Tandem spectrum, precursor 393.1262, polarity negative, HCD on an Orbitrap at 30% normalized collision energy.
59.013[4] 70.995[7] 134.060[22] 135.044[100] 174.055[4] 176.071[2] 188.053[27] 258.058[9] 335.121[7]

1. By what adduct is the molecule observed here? [M-H]-
2. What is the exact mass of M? 394.1351
3. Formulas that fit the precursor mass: C17H23ClN6OS (-2.0 ppm), C12H26O14 (+3.1 ppm), C14H18N8O6 (-3.7 ppm), C22H22N2O3S (-4.2 ppm); 76 CHNOPSFCl formulas within 5 ppm
4. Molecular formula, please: C22H22N2O3S
5. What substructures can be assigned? amide; ketone; benzene ring; thiazole
6. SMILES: C(C)(=O)c1ccc(OCC(=O)NCc2sc(-c3ccccc3C)nc2C)cc1
